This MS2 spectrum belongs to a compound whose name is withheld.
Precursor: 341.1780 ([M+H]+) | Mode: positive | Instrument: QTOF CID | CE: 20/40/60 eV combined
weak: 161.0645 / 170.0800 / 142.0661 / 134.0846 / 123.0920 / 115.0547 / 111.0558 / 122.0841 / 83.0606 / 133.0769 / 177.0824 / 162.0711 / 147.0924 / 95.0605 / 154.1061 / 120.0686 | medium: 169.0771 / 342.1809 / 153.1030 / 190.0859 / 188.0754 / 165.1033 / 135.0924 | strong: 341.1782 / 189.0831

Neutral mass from [M+H]+: 341.1780 - 1.0073 = 340.1707 Da.
Mass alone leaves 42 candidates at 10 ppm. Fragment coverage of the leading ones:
C16H22F2N4O2 -1.1 ppm, 80%
C19H21FN4O +2.3 ppm, 88%
C9H19F3N10O +3.5 ppm, 87%
C14H24N6O2S +7.6 ppm, 80%
C16H25FN4OS -7.6 ppm, 79%
C19H21FN4O is favoured by the fragmentation data (+2.3 ppm; RDBE 11).
My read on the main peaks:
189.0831 C11H10FN2+, loss of C8H12N2O
188.0754 C11H9FN2+, loss of C8H13N2O
165.1033 C9H13N2O+, loss of C10H9FN2
161.0645 C10H8FN+, loss of C9H14N3O
153.1030 C8H13N2O+, loss of C11H9FN2
What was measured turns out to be Cc1cc(NCC2CCOC2c2nccn2C)c2cccc(F)c2n1, i.e. C19H21FN4O.
